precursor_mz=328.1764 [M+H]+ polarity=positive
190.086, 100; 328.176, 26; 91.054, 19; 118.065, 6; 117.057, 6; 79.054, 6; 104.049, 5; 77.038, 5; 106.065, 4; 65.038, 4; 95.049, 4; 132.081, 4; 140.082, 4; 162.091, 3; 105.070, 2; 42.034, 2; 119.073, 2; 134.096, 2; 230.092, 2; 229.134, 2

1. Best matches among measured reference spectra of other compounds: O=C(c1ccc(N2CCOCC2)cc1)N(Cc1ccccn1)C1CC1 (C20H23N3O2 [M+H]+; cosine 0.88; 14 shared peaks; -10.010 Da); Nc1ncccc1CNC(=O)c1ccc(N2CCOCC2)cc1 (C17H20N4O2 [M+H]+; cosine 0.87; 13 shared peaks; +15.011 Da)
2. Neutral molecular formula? C17H21N5O2
3. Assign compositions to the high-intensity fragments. 190.086 C11H12NO2+; 132.081 C9H10N+; 118.065 C8H8N+; 117.057 C8H7N+; 106.065 C7H8N+; 104.049 C7H6N+; 79.054 C6H7+; 77.038 C6H5+
4. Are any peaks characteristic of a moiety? 77.038 = phenyl
5. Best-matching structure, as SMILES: O=C(c1ccc(N2CCOCC2)cc1)N1CC(Cn2ccnn2)C1
6. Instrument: Orbitrap ID-X, MSn scans merged into one pseudo-MS2
7. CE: stepped or merged NCE 15/20/30/40/60
